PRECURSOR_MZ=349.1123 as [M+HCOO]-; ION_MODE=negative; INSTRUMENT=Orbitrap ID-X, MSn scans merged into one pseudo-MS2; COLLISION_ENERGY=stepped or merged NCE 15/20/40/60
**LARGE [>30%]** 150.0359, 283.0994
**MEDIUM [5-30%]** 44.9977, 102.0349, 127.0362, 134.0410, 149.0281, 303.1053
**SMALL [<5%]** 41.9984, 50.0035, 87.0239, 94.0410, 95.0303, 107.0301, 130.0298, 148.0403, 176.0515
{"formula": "C15H14F2N4O", "smiles": "O=C(Cc1ccc(F)cc1F)NC1CN(c2cnccn2)C1"}
